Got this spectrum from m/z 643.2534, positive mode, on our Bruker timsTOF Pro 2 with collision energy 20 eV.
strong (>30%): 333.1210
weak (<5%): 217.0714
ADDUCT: [2M+Na]+
FORMULA: C18H18N2O3
